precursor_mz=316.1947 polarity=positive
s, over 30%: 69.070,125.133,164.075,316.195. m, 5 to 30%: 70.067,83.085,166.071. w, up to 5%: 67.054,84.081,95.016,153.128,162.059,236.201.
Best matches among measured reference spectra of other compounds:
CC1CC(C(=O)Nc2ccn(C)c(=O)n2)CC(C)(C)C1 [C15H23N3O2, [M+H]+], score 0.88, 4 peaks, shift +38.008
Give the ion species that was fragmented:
[M+H]+
Possible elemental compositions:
C16H29NO3S (+1.9 ppm), C11H24F3N5O2 (-2.5 ppm), C17H22FN5 (+4.8 ppm), C9H26FN7O2S (+6.8 ppm), C14H28F3NOS (+9.7 ppm); 14 CHNOPSFCl formulas within 10 ppm
What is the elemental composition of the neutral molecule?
C16H29NO3S
Identify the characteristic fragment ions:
70.067 = pyrrolinium (proline/pyrrolidine immonium)
Structural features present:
amide; sulfone; pyrrolidine
Structure, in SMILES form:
CC1CC(C(=O)N2CCCC2CS(C)(=O)=O)CC(C)(C)C1
Instrument:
Bruker timsTOF Pro 2
Energy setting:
stepped 20/40/60 eV
CCS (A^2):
176.6
